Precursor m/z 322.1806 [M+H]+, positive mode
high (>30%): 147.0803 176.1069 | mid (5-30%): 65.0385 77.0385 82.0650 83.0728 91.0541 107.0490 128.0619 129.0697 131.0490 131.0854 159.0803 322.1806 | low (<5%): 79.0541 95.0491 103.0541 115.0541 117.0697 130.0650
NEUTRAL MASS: 321.1729
FORMULA: C21H23NO2
FRAGMENTS: 176.1069 C11H14NO+, 147.0803 C10H11O+, 91.0541 C7H7+
SMILES: O=C(CCCc1ccccc1)NCCCc1cc2ccccc2o1
INSTRUMENT: Orbitrap ID-X, MSn scans merged into one pseudo-MS2
COLLISION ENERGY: NCE 20/30/40/60 merged
